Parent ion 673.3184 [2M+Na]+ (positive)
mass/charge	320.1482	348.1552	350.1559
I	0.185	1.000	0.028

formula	C16H19N7O
groups	amide; benzene ring; pyrazole
smiles	Cc1ccccc1-c1nnn(CC(=O)Nc2c(C)nn(C)c2C)n1
instrument	Bruker timsTOF Pro 2
collision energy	20 eV
ccs	261.7
